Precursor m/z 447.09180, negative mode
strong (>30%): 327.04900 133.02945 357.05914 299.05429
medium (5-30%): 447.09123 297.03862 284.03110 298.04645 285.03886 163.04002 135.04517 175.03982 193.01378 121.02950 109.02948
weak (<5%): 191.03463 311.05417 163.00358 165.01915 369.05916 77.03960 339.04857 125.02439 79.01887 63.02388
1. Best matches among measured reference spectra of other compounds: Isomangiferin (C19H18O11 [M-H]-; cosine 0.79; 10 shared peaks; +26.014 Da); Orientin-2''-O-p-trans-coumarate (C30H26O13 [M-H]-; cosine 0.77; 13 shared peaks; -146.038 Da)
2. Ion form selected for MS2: [M-H]-
3. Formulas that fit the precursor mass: C15H21N4O10P (-1.0 ppm), C20H21ClF4N2OS (-1.9 ppm), C17H21F5O6S (+2.6 ppm), C21H20O11 (-3.3 ppm), C12H23Cl2FN8O3S (+3.5 ppm); 175 CHNOPSFCl formulas within 5 ppm
4. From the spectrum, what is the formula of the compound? C21H20O11
5. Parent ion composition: C21H19O11-
6. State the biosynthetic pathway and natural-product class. Shikimates and Phenylpropanoids; Flavonoids; Flavones
7. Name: Orientin
8. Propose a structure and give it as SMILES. OCC1OC(c2c(O)cc(O)c3c(=O)cc(-c4ccc(O)c(O)c4)oc23)C(O)C(O)C1O
9. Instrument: Orbitrap ID-X, MSn scans merged into one pseudo-MS2
10. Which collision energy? merged NCE 20/30/40/60
